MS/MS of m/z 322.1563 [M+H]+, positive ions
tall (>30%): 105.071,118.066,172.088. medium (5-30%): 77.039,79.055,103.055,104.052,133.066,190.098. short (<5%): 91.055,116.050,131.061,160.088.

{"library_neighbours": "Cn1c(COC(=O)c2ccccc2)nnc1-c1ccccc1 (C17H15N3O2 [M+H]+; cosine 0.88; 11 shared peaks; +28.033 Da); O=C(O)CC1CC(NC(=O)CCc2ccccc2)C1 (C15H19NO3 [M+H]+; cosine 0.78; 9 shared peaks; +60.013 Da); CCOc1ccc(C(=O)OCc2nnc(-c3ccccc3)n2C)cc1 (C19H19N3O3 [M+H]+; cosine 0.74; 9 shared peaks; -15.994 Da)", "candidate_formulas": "C14H22F3N3S (+1.2 ppm), C19H19N3O2 (+4.0 ppm), C10H22F3N3O5 (-6.6 ppm), C14H20ClN7 (+6.7 ppm); 32 CHNOPSFCl formulas within 10 ppm", "formula": "C19H19N3O2", "precursor_ion": "C19H20N3O2+", "rdbe": "12", "groups": "ester, benzene ring", "smiles": "Cc1cccc(C(=O)OCc2nnc(-c3ccccc3)n2C)c1C", "instrument": "Bruker timsTOF Pro 2", "collision_energy": "60 eV"}
